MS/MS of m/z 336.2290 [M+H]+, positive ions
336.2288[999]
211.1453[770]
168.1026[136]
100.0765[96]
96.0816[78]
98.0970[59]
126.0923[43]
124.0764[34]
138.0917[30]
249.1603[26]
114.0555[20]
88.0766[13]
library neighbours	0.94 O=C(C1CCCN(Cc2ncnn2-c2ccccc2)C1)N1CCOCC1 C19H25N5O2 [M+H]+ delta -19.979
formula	C18H29N3O3
smiles	CC(C)(C)c1cnc(CN2CCCC(C(=O)N3CCOCC3)C2)o1
instrument	Bruker timsTOF Pro 2
collision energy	20/40/60 eV combined
ccs	186.8
